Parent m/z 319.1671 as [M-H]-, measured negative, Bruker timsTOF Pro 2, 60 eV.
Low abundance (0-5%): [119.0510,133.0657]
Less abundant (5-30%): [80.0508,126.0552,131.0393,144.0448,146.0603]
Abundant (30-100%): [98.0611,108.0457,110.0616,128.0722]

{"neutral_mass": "320.1736", "precursor_ion": "C17H23N2O4-", "fragments": "128.0722 C6H10NO2-, 126.0552 C6H8NO2-, 110.0616 C6H8NO-, 108.0457 C6H6NO-, 98.0611 C5H8NO-", "formula": "C17H24N2O4", "rdbe": "7", "groups": "amide, methoxy, benzene ring", "smiles": "COc1ccccc1CCC(=O)NCC1(C(N)=O)CCOCC1"}
